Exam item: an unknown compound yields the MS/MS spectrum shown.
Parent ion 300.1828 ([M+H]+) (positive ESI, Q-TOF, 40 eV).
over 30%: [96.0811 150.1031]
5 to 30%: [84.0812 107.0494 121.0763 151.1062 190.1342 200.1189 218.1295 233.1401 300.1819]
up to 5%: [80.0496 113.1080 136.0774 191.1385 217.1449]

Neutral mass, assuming [M+H]+: 300.1828 - 1.0073 = 299.1755 Da.
10 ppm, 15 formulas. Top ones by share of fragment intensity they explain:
C13H22FN5O2 -0.8 ppm, 86%
C14H26N3O2P -2.5 ppm, 84%
C16H21N5O +3.1 ppm, 92%
C13H25N5OS -8.2 ppm, 80%
Going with C16H21N5O here - most fragments fit it, +3.1 ppm off, RDBE 9.
Key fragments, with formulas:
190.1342 C11H16N3+, loss of C5H6N2O
150.1031 C8H12N3+, loss of C8H10N2O
136.0774 C8H10NO+, loss of C8H12N4
121.0763 C7H9N2+, loss of C9H13N3O
Fragment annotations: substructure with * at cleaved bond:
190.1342 *C1CCN(c2nc(C)nc(C)c2C)C1
121.0763 *c1nc(C)nc(C)c1C
Assigned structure c1(C2CCN(c3nc(C)nc(C)c3C)C2)nc(C2CC2)no1; molecular formula C16H21N5O.
